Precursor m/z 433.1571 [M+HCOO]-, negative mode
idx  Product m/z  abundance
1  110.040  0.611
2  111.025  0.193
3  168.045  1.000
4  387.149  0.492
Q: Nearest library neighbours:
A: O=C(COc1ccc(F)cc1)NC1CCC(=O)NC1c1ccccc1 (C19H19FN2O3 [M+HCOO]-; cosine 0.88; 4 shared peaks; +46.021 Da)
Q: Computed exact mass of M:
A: 388.1587
Q: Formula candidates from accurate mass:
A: C24H21FN2O2 (+0.5 ppm), C16H31ClFO5P (+1.9 ppm), C11H23ClF6N6 (+3.1 ppm), C15H27ClF2N2O5 (+3.2 ppm); 61 CHNOPSFCl formulas within 5 ppm
Q: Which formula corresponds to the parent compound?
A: C24H21FN2O2
Q: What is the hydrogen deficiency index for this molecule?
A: 15
Q: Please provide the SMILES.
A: O=C(COc1ccc(F)cc1)NCC(c1ccccc1)c1c[nH]c2ccccc12
Q: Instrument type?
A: Orbitrap ID-X
Q: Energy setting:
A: stepped or merged NCE 20/30/60
